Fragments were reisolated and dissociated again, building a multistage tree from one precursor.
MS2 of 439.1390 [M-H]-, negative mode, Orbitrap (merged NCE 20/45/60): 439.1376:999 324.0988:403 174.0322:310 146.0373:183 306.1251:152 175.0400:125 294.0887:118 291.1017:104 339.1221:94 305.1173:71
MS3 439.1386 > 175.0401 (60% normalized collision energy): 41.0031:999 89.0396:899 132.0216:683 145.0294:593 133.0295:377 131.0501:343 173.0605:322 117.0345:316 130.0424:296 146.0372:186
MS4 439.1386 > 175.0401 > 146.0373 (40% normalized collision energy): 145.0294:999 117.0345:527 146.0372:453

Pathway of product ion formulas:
C24H23O8- -(C14H16O5)-> C10H7O3- -(CHO)-> C9H6O2-
Question: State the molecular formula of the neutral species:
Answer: C24H24O8
Question: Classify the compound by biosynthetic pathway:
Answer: Polyketides; Aromatic polyketides
Question: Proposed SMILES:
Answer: Cc1c(OC)cc(C(C)=CC)c2c1OC(=O)c1c(C(C)=CC(=O)O)cc(O)c(CO)c1O2
Question: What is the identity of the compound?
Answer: Auranticin A
Question: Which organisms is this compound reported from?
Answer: Pycnidiophora aurantiaca
